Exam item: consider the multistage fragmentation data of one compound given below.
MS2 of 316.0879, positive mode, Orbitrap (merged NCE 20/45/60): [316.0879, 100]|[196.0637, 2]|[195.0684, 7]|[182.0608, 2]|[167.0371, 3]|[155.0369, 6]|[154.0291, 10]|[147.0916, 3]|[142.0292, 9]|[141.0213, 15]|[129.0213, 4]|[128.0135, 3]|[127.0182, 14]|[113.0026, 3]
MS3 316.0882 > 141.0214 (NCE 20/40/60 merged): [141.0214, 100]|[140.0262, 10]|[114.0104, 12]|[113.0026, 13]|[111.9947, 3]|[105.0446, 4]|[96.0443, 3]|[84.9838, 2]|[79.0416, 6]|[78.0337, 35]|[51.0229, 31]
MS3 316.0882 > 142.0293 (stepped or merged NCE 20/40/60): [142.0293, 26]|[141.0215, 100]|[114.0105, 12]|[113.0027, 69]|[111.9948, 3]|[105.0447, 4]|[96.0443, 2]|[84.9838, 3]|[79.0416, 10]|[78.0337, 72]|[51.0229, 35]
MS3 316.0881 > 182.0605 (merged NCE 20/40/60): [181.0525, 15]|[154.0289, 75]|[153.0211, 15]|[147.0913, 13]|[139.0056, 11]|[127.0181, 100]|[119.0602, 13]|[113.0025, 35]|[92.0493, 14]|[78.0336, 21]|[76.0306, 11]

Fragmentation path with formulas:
C13H19ClN3O2S+ -(C7H13NO2S)-> C6H6ClN2+
Adduct	[M+H]+
Formula	C13H18ClN3O2S
Smiles	O=S(=O)(NC1CCCN(c2ccncc2Cl)C1)C1CC1
